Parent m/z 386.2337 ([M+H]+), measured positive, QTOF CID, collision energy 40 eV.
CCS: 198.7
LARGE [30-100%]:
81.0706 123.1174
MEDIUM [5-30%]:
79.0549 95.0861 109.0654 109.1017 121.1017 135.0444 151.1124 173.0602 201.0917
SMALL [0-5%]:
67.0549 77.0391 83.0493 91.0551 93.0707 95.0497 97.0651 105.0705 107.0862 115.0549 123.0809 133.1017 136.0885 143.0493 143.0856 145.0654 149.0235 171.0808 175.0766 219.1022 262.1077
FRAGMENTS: 151.1124 C10H15O+, 123.1174 C9H15+, 109.0654 C7H9O+, 95.0861 C7H11+, 81.0706 C6H9+
FORMULA: C23H31NO4
SMILES: CC(C)=CC1C(C(=O)NCC2(c3ccc4c(c3)OCO4)CCOCC2)C1(C)C
